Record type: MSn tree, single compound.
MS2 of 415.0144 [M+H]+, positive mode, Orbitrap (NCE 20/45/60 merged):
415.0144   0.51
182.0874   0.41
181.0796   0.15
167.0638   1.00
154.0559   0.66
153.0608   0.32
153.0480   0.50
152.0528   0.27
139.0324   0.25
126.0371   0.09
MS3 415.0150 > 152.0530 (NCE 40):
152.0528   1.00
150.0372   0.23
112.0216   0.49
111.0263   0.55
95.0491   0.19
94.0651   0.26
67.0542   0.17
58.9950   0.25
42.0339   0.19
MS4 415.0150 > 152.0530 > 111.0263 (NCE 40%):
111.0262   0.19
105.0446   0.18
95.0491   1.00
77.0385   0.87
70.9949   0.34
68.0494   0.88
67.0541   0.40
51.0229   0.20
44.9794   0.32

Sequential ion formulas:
C16H20BrN2O2S2+ -(C8H10BrNO2S)-> C8H10NS+ -(C2H3N)-> C6H7S+
Formula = C16H19BrN2O2S2
Smiles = Cc1ccc(Br)c(S(=O)(=O)N(C)C2CCCc3nc(C)sc32)c1
Name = 2-bromo-N,5-dimethyl-N-(2-methyl-4,5,6,7-tetrahydro-1,3-benzothiazol-7-yl)benzene-1-sulfonamide
